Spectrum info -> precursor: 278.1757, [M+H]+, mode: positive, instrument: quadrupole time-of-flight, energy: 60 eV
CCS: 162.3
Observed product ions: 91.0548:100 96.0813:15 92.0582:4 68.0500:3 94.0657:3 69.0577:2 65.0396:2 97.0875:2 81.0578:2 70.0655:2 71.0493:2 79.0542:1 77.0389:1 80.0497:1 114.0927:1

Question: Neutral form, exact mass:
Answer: 277.1678
Question: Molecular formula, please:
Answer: C16H23NO3
Question: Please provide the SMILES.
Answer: CC(C(=O)O)N1CCC(OCCCc2ccccc2)C1
